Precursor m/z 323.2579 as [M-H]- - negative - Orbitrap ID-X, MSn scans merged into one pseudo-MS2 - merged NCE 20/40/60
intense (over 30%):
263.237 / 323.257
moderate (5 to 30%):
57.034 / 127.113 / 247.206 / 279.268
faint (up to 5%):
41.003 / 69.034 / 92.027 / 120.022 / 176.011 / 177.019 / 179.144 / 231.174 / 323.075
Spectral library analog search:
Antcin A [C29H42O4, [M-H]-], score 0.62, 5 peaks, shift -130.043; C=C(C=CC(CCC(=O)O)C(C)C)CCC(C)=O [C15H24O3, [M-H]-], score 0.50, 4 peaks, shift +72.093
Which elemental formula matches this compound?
C20H36O3
Which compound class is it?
Lipids and lipid-like molecules > Prenol lipids > Diterpenoids
Title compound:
Labdanolic acid
Enter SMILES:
C(=O)(O)CC(C)CCC1C(C)(O)CCC2C(C)(C)CCCC21C
